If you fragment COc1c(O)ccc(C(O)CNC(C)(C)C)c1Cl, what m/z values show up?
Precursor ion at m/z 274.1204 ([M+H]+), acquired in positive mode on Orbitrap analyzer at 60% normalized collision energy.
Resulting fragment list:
57.0698:25[C4H9+] 91.0541:5[C7H7+] 104.0493:45 109.0647:2[C7H9O+] 113.0151:2[C6H6Cl+] 121.0522:3 122.0599:5 132.0443:100[C8H6NO+] 133.0521:7[C8H7NO+] 136.0757:10[C8H10NO+] 140.0261:9[C7H7ClN+] 141.0101:3[C7H6ClO+] 148.0518:5 149.0471:3[C8H7NO2+] 150.0549:23[C8H8NO2+] 155.0258:11[C8H8ClO+] 165.0785:19[C9H11NO2+] 168.0212:9[C8H7ClNO+] 185.0239:9 200.0474:8[C9H11ClNO2+]
